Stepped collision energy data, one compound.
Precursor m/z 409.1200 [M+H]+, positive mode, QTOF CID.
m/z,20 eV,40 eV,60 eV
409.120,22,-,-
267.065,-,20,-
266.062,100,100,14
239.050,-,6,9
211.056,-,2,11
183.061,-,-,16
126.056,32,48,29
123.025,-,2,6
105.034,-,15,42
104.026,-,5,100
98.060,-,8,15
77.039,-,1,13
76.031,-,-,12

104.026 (C7H4O+) becomes the base peak at high energy, while 266.062 (C16H9FNO2+) holds that role at low energy.
{"fragments": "266.062 C16H9FNO2+, 105.034 C7H5O+, 104.026 C7H4O+, 98.060 C5H8NO+, 77.039 C6H5+, 76.031 C6H4+", "formula": "C22H17FN2O5", "smiles": "O=C(OCCN1C(=O)CCC1=O)c1ccccc1-c1ncc(-c2ccc(F)cc2)o1"}
